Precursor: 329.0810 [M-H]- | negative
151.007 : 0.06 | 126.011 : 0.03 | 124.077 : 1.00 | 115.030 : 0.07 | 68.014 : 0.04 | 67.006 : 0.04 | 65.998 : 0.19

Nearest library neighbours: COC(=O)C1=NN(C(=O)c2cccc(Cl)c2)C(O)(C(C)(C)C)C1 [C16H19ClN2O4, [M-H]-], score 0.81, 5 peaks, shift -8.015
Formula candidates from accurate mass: C16H15ClN4O2 (-0.2 ppm), C7H16F5N4O3P (+0.8 ppm), C13H18N2O6S (-0.9 ppm), C16H23ClOS2 (+1.2 ppm), C13H15F5O4 (-2.3 ppm); 40 CHNOPSFCl formulas within 5 ppm
Formula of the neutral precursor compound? C16H15ClN4O2
Write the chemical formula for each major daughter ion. 151.007 C7H4ClN2-, 126.011 C6H5ClN-, 124.077 C7H10NO-, 115.030 C7H3N2-, 68.014 C3H2NO-, 65.998 C3NO-
double_bond_equivalents: 11
Library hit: ESI-09
SMILES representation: CC(C)(C)c1cc(C(=O)C(C#N)=NNc2cccc(Cl)c2)no1
Which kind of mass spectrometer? Orbitrap ID-X
CE: NCE 60
